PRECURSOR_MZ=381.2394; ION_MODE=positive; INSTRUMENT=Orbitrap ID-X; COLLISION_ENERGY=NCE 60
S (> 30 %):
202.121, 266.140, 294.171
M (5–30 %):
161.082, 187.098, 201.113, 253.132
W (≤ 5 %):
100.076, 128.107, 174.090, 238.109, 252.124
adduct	[M+H]+
formula	C21H28N6O
smiles	Cc1c(C)n(Cc2ccncc2)c2ncnc(NCCCN3CCOCC3)c12
